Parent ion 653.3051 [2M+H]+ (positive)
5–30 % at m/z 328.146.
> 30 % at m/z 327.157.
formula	C16H18N6O2
precursor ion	C32H37N12O4+
fragments	327.157 C16H19N6O2+
instrument	Bruker timsTOF Pro 2
collision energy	20 eV
ccs	241.2
